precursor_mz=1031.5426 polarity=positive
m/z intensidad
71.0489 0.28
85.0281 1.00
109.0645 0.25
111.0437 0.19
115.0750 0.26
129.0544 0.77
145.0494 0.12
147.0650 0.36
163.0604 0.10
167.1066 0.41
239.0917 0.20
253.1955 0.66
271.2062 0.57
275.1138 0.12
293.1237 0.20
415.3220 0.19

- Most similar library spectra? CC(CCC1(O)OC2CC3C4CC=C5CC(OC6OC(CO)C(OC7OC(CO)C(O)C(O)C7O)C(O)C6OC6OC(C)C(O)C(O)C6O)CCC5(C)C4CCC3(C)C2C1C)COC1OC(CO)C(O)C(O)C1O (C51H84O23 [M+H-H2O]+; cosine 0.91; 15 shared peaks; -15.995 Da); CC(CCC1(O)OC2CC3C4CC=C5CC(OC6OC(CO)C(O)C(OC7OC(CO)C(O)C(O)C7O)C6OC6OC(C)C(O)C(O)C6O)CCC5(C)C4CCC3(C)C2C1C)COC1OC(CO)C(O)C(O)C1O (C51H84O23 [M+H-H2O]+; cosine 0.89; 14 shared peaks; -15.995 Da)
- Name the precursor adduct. [M+H-H2O]+
- MolecularFormula: C51H84O22
- What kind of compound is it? Lipids and lipid-like molecules > Steroids and steroid derivatives > Steroidal glycosides
- State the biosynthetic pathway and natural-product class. Terpenoids; Steroids
- Structure, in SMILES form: CC(CCC1(O)OC2CC3C4CC=C5CC(OC6OC(CO)C(OC7OC(C)C(O)C(O)C7O)C(O)C6OC6OC(C)C(O)C(O)C6O)CCC5(C)C4CCC3(C)C2C1C)COC1OC(CO)C(O)C(O)C1O
- Common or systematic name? Protodioscin
- Which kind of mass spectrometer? Orbitrap ID-X
- CE: 20% (normalized)
